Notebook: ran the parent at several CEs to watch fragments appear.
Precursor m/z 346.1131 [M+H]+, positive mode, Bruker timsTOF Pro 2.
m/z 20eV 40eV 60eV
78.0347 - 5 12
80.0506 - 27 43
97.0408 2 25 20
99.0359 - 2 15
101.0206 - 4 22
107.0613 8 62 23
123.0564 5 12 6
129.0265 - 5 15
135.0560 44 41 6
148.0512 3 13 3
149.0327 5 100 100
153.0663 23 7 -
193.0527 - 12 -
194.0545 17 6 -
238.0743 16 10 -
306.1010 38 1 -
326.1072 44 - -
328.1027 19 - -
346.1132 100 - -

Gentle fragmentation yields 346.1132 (C13H15F3N5O3+) as the main ion, while stronger fragmentation makes 149.0327 (C5H4F3N2+) the main ion.
FORMULA: C13H14F3N5O3
SMILES: C(F)(F)(F)c1ccn(CC(=O)NC2COCC2Oc2cn[nH]c2)n1
